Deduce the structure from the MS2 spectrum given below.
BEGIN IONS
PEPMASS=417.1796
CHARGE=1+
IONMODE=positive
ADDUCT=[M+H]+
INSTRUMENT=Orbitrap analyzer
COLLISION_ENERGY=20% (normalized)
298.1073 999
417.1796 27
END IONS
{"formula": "C25H24N2O4", "rdbe": "15", "groups": "amide; tertiary amine; benzene ring", "smiles": "O=C(COc1coc(CN2CCc3ccccc3C2)cc1=O)N1CCc2ccccc21"}
